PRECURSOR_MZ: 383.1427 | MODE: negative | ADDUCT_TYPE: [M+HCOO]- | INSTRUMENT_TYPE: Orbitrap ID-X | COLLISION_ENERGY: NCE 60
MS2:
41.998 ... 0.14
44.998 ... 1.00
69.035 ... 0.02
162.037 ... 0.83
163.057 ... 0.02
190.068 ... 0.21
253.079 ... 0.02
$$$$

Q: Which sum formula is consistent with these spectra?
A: C17H20F2N2O3
Q: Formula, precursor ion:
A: C18H21F2N2O5-
Q: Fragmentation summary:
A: 162.037 C9H5FNO-; 41.998 CNO-
Q: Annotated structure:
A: Fc1ccc(C2(C(=O)N3CCC(O)(C(N)=O)CC3)CCC2)c(F)c1
